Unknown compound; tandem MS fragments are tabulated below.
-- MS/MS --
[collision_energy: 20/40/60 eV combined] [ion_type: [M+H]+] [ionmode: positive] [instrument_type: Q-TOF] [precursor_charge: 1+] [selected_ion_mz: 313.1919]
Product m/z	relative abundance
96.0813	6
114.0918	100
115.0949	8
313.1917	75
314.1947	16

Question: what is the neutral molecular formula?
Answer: C19H24N2O2
Question: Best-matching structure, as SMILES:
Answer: CCN(C(=O)CN1CCC(O)CC1)c1cccc2ccccc12
Question: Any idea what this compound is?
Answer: N-ethyl-2-(4-hydroxypiperidin-1-yl)-N-(naphthalen-1-yl)acetamide
